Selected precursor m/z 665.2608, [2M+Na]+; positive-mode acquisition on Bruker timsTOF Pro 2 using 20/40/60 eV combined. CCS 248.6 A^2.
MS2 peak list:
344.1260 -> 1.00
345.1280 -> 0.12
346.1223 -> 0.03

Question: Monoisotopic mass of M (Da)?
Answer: 321.1356
Question: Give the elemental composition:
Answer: C15H20ClN5O
